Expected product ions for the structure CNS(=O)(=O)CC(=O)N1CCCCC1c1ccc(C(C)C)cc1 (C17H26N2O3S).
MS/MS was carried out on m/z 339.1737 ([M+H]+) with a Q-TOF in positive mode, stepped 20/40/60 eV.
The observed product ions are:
Big peaks (above 30% of base peak) | 133.102 / 145.102 / 187.149 / 308.132
Mid-size peaks (5-30%) | 91.055 / 105.071 / 117.071 / 228.176
